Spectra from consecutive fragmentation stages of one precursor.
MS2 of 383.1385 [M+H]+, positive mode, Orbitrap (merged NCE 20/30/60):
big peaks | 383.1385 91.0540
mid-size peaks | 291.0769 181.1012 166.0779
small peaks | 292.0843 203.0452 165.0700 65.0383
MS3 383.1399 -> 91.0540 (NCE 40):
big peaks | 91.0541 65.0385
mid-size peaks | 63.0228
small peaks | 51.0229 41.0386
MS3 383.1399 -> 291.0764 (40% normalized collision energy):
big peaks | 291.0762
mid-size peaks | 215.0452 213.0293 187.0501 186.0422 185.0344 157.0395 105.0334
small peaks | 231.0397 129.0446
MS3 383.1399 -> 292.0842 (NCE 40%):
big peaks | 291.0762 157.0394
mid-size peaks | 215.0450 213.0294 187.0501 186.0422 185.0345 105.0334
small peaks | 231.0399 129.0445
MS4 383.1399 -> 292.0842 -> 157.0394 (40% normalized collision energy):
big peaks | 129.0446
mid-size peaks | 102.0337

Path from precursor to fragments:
C24H19N2O3+ -(C17H12N2O3)-> C7H7+
C24H19N2O3+ -(C7H8)-> C17H11N2O3+
C24H19N2O3+ -(C7H7)-> C17H12N2O3+ -(C8H7O2)-> C9H5N2O+
FORMULA	C24H18N2O3
SMILES	N#Cc1c[nH]c2cc(OCc3ccccc3)c(OCc3ccccc3)cc2c1=O
